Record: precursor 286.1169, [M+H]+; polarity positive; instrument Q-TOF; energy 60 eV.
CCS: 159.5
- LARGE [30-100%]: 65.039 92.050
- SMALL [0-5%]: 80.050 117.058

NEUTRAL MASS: 285.1089
FORMULA: C13H14F3N3O
GROUPS: alcohol, pyridine, pyrazole, trifluoromethyl
SMILES: OCCCc1cn(Cc2ccccn2)nc1C(F)(F)F
NAME: 3-{1-[(pyridin-2-yl)methyl]-3-(trifluoromethyl)-1H-pyrazol-4-yl}propan-1-ol
